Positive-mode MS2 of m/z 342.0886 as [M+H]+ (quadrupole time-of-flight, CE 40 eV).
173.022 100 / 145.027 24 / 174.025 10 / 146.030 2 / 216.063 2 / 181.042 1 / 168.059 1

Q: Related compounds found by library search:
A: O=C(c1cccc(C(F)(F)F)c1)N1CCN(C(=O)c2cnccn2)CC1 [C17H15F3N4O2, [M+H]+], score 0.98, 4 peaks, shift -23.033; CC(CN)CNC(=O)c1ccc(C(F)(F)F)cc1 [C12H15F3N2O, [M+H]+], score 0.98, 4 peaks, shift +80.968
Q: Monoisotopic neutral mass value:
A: 341.0810
Q: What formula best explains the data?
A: C15H14F3N3OS
Q: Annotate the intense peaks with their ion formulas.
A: 173.022 C8H4F3O+, 145.027 C7H4F3+
Q: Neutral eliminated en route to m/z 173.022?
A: C7H11N3S
Q: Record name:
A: 1-(1,3-thiazol-2-yl)-4-[4-(trifluoromethyl)benzoyl]piperazine
Q: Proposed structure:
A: O=C(c1ccc(C(F)(F)F)cc1)N1CCN(c2nccs2)CC1
